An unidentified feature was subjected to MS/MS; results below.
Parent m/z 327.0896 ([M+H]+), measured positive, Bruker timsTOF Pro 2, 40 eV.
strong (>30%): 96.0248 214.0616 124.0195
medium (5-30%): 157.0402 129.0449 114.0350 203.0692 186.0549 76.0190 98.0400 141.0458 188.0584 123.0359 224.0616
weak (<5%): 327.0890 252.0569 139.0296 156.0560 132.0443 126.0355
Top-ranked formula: C16H11FN4O3
State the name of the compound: N-[4-(1,3-dioxaindan-5-yl)-1H-pyrazol-5-yl]-5-fluoropyridine-3-carboxamide
Annotation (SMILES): O=C(Nc1[nH]ncc1-c1ccc2c(c1)OCO2)c1cncc(F)c1
